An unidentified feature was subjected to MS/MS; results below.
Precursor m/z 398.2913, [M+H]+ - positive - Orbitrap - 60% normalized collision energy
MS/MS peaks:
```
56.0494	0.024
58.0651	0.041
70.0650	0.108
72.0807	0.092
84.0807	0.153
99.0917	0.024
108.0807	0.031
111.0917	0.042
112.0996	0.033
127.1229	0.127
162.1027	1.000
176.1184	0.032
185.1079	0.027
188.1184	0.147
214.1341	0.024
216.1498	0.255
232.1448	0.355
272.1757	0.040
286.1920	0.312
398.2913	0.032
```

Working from [M+H]+: M = 398.2913 - 1.0073 = 397.2840 Da.
Within 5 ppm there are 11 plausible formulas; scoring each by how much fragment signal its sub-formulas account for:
C23H35N5O -0.3 ppm, 100%
C20H36FN5O2 -3.2 ppm, 60%
C21H40N3O2P -4.5 ppm, 60%
Going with C23H35N5O here - most fragments fit it, -0.3 ppm off, RDBE 9.
Fragment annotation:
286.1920 C17H24N3O+, loss of C6H12N2
232.1448 C13H18N3O+, loss of C10H18N2
216.1498 C13H18N3+, loss of C10H18N2O
162.1027 C9H12N3+, loss of C14H24N2O
84.0807 C5H10N+, loss of C18H26N4O; tetrahydropyridinium (piperidine type)
These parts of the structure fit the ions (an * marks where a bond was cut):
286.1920 *CC#CCOC1CCN(c2ncnc3c2CCCC3)CC1
232.1448 *OC1CCN(c2ncnc3c2CCCC3)CC1
216.1498 *C1CCN(c2ncnc3c2CCCC3)CC1
Confirmed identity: 4-(4-{[4-(4-ethylpiperazin-1-yl)but-2-yn-1-yl]oxy}piperidin-1-yl)-5,6,7,8-tetrahydroquinazoline, C23H35N5O, CCN1CCN(CC#CCOC2CCN(c3ncnc4c3CCCC4)CC2)CC1
